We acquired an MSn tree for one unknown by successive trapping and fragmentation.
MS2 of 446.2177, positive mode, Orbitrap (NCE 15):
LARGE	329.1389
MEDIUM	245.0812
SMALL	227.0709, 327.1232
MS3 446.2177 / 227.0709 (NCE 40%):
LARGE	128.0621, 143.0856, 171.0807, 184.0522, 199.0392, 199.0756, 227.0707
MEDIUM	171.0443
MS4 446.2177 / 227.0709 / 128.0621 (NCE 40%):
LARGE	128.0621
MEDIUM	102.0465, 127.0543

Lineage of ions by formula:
C24H32NO7+, minus C10H21NO4 gives C14H11O3+, minus C4H3O3 gives C10H8+
{"adduct": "[M+NH4]+", "formula": "C24H28O7", "smiles": "CC(C)=CC(=O)OC1c2c(ccc3ccc(=O)oc23)OC(C)(C)C1OC(=O)CC(C)C", "name": "[8,8-dimethyl-10-(3-methylbut-2-enoyloxy)-2-oxo-9,10-dihydropyrano[2,3-f]chromen-9-yl] 3-methylbutanoate", "reported_from": "Glehnia littoralis"}
